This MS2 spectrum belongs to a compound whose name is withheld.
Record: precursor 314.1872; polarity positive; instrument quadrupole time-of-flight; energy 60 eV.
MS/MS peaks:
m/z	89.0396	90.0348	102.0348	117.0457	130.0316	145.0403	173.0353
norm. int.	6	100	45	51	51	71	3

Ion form [M+H]+; neutral M computed as 314.1872 - 1.0073 = 313.1799.
Candidates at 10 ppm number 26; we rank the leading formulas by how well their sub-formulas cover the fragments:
C18H23N3O2 +2.9 ppm, 84%
C11H23N9S +0.7 ppm, 78%
C11H20FN9O +7.8 ppm, 63%
C13H21F2N7 -8.7 ppm, 62%
Top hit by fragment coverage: C18H23N3O2 [+2.9 ppm, RDBE 9]
My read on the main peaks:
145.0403 C8H5N2O+, loss of C10H19NO
130.0316 C8H4NO+, loss of C10H20N2O
117.0457 C7H5N2+, loss of C11H19NO2
90.0348 C6H4N+, loss of C12H20N2O2
Parts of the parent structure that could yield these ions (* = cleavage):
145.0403 *c1nn(*)c(=O)c2ccccc12
Conclusion: 4-(2,2-dimethylpyrrolidine-1-carbonyl)-2-(propan-2-yl)-1,2-dihydrophthalazin-1-one, C18H23N3O2, CC(C)n1nc(C(=O)N2CCCC2(C)C)c2ccccc2c1=O.
